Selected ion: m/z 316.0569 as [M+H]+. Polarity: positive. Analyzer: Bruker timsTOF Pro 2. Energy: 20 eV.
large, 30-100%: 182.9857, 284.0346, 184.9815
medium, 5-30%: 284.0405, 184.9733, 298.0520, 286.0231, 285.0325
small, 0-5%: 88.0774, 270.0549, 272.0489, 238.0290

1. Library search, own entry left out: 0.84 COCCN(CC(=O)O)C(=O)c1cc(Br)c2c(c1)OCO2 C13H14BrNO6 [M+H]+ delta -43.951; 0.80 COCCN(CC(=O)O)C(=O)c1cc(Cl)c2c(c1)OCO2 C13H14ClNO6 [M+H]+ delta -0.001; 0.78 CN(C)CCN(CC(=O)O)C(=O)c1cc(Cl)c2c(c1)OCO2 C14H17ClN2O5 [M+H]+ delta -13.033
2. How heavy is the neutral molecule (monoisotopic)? 315.0510
3. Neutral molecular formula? C13H14ClNO6
4. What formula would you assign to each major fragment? 298.0520 C13H13ClNO5+; 286.0231 C12H11ClO6+; 284.0346 C12H11ClNO5+; 270.0549 C12H13ClNO4+; 238.0290 C11H9ClNO3+; 182.9857 C8H4ClO3+; 88.0774 C4H10NO+
5. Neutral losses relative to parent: H2O (water) to 298.0520; CH4O (methanol) to 284.0346; CH2O2 (formic acid (or H2O + CO)) to 270.0549
6. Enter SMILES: COCCC(NC(=O)c1cc(Cl)c2c(c1)OCO2)C(=O)O
